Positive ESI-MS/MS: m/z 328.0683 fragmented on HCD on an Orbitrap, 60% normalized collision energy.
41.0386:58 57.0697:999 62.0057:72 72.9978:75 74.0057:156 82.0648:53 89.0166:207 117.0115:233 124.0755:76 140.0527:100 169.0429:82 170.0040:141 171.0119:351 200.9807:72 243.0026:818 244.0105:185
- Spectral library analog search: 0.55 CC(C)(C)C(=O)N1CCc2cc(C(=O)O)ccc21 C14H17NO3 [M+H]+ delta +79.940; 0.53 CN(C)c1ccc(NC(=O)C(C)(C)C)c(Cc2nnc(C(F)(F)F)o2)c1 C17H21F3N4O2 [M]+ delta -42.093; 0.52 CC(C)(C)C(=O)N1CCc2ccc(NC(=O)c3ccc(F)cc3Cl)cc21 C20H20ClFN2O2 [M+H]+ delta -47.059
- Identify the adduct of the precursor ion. [M+H]+
- Mass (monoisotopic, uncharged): 327.0608
- Candidate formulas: C14H15ClFN3OS (+0.6 ppm), C7H6F5N9O (-1.6 ppm), C10H16F2N3O3PS (-2.4 ppm), C10H17NO9S (-4.2 ppm), C12H20ClFNO2PS (-4.5 ppm); 40 CHNOPSFCl formulas within 5 ppm
- Elemental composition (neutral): C14H15ClFN3OS
- Parent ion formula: C14H16ClFN3OS+
- Interpreted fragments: 244.0105 C9H8ClFN3S+; 169.0429 C7H9N2OS+; 140.0527 C7H10NS+; 57.0697 C4H9+; 41.0386 C3H5+
- Any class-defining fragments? 57.0697 = butyl cation
- Assigned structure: CC(C)(C)C(=O)c1sc(Nc2ccc(F)c(Cl)c2)nc1N
- Putative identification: 1-[4-amino-2-(3-chloro-4-fluoroanilino)-1,3-thiazol-5-yl]-2,2-dimethyl-1-propanone
